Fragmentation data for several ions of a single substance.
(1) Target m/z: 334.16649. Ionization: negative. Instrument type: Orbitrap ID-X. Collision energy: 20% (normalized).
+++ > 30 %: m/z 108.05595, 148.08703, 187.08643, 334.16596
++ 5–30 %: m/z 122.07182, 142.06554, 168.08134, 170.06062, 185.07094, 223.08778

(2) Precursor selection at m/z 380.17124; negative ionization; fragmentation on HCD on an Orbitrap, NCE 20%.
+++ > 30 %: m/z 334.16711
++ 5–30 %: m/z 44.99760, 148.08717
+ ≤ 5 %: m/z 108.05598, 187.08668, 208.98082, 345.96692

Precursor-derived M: 335.1738 from 334.16649 as [M-H]-; 335.1730 from 380.17124 as [M+HCOO]-.
1. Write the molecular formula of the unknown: C19H21N5O
2. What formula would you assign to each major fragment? from the [M+HCOO]- precursor, 148.08717 C8H10N3-; 108.05598 C5H6N3-
3. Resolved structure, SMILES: Cc1ccc(N2CC(N(C)C(=O)Cc3c[nH]c4ccccc34)C2)nn1
